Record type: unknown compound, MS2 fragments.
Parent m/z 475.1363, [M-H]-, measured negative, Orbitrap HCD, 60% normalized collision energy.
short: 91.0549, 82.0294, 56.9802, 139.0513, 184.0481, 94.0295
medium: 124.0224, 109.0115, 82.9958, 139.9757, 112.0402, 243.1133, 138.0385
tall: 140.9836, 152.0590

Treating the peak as [M-H]- leaves a neutral of 475.1363 + 1.0073 = 476.1436 Da.
Formula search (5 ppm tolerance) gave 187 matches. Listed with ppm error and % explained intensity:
C13H26F2N8O5S2 0.0 ppm, 100%
C17H26F5N4O2PS +0.3 ppm, 100%
C23H28N2O5S2 -0.8 ppm, 100%
Rather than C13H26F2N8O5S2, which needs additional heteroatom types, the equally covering C23H28N2O5S2 is selected (-0.8 ppm, RDBE 11).
Top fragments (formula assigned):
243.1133 C14H15N2O2-, loss of C9H12O3S2
140.9836 C6H5S2-, loss of C17H22N2O5
139.9757 C6H4S2-, loss of C17H23N2O5
124.0224 C6H6NS-, loss of C17H21NO5S
112.0402 C5H6NO2-, loss of C18H21NO3S2
109.0115 C6H5S-, loss of C17H22N2O5S
82.9958 C4H3S-, loss of C19H24N2O5S
Structural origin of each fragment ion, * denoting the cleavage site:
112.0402 *CC(N*)C(=O)OCC
109.0115 *CC(*)c1cccs1
82.9958 *c1cccs1
The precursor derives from Temocapril (C23H28N2O5S2), SMILES CCOC(=O)C(CCc1ccccc1)NC1CSC(c2cccs2)CN(CC(=O)O)C1=O.
Why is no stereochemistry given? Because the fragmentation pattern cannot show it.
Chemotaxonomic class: Organic acids and derivatives > Carboxylic acids and derivatives > Amino acids, peptides, and analogues
